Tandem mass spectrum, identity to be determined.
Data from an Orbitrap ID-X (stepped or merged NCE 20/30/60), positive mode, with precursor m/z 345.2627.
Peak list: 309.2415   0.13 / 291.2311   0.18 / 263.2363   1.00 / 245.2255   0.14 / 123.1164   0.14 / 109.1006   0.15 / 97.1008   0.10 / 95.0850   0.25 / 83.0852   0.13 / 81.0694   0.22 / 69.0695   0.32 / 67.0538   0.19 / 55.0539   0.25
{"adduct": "[M+H]+", "neutral_mass": "344.2563", "precursor_ion": "C19H37O5+", "fragments": "291.2311 C19H31O2+, 263.2363 C18H31O+, 109.1006 C8H13+, 95.0850 C7H11+, 81.0694 C6H9+, 69.0695 C5H9+, 67.0538 C5H7+, 55.0539 C4H7+", "formula": "C19H36O5", "rdbe": "2", "class": "Lipids and lipid-like molecules > Fatty Acyls > Fatty acids and conjugates", "groups": "carboxylic acid, alcohol", "smiles": "O=C(O)C(C)(C)CCCCCC(O)CCCCCC(C)(C)C(=O)O", "name": "bempedoic acid"}
